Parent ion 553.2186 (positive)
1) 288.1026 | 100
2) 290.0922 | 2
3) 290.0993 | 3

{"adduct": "[2M+Na]+", "formula": "C14H19NO2S", "fragments": "288.1026 C14H19NNaO2S+", "rdbe": "6", "instrument": "Bruker timsTOF Pro 2", "collision_energy": "20/40/60 eV combined", "ccs": "233.5"}
